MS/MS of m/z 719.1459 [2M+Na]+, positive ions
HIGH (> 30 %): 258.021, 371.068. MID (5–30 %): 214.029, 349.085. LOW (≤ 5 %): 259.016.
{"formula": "C16H16N2O5S", "smiles": "COc1ccc(-c2nc(C(=O)N3CCOCC3C(=O)O)cs2)cc1", "name": "4-[2-(4-methoxyphenyl)-1,3-thiazole-4-carbonyl]morpholine-3-carboxylic acid", "instrument": "Bruker timsTOF Pro 2", "collision_energy": "40 eV", "ccs": "295.9"}
